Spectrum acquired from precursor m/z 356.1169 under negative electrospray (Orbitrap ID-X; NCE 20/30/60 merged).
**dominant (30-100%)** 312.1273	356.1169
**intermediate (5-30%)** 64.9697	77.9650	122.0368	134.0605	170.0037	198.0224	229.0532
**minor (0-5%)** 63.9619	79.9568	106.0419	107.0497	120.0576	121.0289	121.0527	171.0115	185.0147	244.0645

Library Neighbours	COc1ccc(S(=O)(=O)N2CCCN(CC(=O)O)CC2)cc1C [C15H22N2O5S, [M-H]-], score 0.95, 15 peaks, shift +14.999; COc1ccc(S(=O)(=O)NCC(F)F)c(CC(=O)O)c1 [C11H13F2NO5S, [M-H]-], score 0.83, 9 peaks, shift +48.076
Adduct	[M-H]-
Formula	C16H23NO6S
Fragments	312.1273 C15H22NO4S-, 229.0532 C10H13O4S-, 198.0224 C8H8NO3S-, 170.0037 C7H6O3S-, 77.9650 NO2S-
Neutral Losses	CO2 (carbon dioxide) to 312.1273
Rdbe	6
Smiles	COCCOc1ccc(S(=O)(=O)N2CCCC(C(=O)O)C2)cc1C
